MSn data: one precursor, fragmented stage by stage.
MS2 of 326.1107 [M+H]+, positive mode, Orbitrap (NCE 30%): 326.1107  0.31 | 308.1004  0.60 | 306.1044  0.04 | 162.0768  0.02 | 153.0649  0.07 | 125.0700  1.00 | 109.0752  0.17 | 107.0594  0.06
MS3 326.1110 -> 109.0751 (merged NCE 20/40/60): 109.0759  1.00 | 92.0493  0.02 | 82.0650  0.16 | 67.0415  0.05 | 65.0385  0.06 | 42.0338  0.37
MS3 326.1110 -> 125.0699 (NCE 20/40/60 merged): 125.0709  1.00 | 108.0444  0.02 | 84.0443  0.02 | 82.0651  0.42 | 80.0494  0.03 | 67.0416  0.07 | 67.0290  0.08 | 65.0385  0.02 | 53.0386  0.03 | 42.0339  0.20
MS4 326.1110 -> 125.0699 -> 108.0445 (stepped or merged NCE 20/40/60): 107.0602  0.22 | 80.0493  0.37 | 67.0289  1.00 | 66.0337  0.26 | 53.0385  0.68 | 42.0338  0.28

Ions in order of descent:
C15H15F3N3O2+ -(C9H6F3NO2)-> C6H9N2+
{"formula": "C15H14F3N3O2", "smiles": "COc1ccc(C(F)(F)F)cc1NC(=O)c1nc(C)cc(C)n1", "name": "N-[2-Methoxy-5-(trifluoromethyl)phenyl]-4,6-dimethylpyrimidine-2-carboxamide"}
